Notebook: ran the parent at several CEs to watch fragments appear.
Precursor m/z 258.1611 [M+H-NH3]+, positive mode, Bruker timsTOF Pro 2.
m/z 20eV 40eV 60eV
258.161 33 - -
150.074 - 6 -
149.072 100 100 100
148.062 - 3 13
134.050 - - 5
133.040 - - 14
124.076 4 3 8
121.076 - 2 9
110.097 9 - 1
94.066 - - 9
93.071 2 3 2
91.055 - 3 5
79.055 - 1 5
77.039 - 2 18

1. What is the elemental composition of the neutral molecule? C15H22N4O
2. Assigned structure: Cc1cc(NC(=O)N2CC(N)C3(CCC3)C2)c(C)cn1
3. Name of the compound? 8-amino-N-(2,5-dimethylpyridin-4-yl)-6-azaspiro[3.4]octane-6-carboxamide
